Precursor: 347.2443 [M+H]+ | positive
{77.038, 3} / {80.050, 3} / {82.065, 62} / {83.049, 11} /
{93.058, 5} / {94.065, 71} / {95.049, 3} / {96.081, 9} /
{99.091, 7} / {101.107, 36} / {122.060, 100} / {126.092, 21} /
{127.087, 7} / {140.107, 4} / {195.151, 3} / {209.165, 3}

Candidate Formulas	C19H30N4O2 (+0.4 ppm), C9H28F2N10O2 (+1.6 ppm), C19H38OS2 (+1.8 ppm), C18H34O6 (+4.3 ppm), C16H34N4O2S (-9.3 ppm); 15 CHNOPSFCl formulas within 10 ppm
Formula	C19H30N4O2
Smiles	Cc1ccc(O)c(CN2CCC(CC(=O)N3CCN(C)CC3)CC2)n1
Instrument	Bruker timsTOF Pro 2
Collision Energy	60 eV
Ccs	190.8
